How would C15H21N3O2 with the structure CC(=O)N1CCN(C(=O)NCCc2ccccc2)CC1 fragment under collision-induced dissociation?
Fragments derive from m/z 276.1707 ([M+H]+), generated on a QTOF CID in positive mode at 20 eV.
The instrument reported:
86.0605:8 87.0918:33 112.0755:5 113.0714:20 129.1026:100 155.0811:6
CCS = 163.2
